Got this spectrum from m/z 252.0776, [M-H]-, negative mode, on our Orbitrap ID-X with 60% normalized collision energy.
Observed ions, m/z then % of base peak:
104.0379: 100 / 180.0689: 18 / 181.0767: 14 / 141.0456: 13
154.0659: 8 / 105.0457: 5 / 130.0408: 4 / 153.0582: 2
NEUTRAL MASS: 253.0851
PRECURSOR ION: C14H10N3O2-
FRAGMENTS: 141.0456 C9H5N2-, 130.0408 C7H4N3-
FORMULA: C14H11N3O2
RDBE: 11
GROUPS: carboxylic acid; benzene ring; pyrazole
SMILES: O=C(O)c1c[nH]cc1-c1cnn(-c2ccccc2)c1
